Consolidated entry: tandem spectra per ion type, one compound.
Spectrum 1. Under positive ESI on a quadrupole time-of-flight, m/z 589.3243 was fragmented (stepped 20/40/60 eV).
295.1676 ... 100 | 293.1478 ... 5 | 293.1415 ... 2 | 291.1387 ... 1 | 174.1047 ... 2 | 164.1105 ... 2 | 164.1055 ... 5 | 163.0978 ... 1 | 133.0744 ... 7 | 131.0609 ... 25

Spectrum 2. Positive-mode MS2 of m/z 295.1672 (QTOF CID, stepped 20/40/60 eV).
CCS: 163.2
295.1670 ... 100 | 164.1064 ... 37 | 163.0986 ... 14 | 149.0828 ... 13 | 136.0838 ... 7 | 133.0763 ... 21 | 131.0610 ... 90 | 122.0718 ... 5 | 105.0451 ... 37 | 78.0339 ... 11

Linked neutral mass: 294.1585 from 589.3243 as [2M+H]+, 294.1599 from 295.1672 as [M+H]+
Q: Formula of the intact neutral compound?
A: C16H18N6
Q: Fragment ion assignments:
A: from the [M+H]+ precursor, 164.1064 C8H12N4+, 163.0986 C8H11N4+, 133.0763 C8H9N2+, 131.0610 C8H7N2+, 105.0451 C6H5N2+
Q: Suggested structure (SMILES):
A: c1ccn2cc(CN3CCn4c(nnc4C4CC4)C3)nc2c1
